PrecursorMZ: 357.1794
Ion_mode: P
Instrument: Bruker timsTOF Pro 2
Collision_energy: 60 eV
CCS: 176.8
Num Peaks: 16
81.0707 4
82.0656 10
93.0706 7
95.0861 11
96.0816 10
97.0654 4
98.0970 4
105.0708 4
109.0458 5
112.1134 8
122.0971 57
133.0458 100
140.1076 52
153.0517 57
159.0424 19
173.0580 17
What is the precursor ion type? [M+H]+. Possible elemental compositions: C15H33ClN2OS2 (-0.4 ppm), C13H29FN4O2S2 (+1.5 ppm), C18H23F3N2O2 (+2.7 ppm), C10H22F2N8O4 (-3.0 ppm), C13H24N8O2S (-6.1 ppm); 59 CHNOPSFCl formulas within 10 ppm. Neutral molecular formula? C18H23F3N2O2. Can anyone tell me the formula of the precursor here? C18H24F3N2O2+. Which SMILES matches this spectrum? NC(=O)CCC1CCN(C(=O)CCc2ccc(C(F)(F)F)cc2)CC1.
